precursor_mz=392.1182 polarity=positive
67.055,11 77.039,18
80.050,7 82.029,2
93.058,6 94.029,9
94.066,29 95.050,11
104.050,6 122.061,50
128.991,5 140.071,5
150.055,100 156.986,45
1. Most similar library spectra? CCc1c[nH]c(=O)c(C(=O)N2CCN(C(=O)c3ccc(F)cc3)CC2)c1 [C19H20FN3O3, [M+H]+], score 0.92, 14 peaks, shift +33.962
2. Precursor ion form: [M+H]+
3. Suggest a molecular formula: C19H19ClFN3O3
4. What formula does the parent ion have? C19H20ClFN3O3+
5. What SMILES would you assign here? CCc1c[nH]c(=O)c(C(=O)N2CCN(C(=O)c3c(F)cccc3Cl)CC2)c1
6. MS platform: Bruker timsTOF Pro 2
7. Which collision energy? 60 eV
8. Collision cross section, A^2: 189.5
